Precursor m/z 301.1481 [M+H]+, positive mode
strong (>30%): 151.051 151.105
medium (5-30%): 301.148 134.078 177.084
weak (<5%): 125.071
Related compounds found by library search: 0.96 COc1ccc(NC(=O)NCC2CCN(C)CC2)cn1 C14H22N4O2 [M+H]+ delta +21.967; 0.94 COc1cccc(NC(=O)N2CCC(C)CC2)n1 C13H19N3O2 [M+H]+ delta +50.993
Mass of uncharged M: 300.1398
Based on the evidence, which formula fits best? C13H18F2N4O2
Determine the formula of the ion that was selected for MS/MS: C13H19F2N4O2+
Annotated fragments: 151.105 C6H13F2N2+; 151.051 C7H7N2O2+; 134.078 C6H10F2N+
Which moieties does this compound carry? methoxy; tertiary amine; urea; pyridine; pyrrolidine
Annotation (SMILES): c1c(NC(=O)NC2CCN(CC(F)F)C2)ccnc1OC
Instrument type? Bruker timsTOF Pro 2
CE: 20 eV
CCS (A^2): 171.9
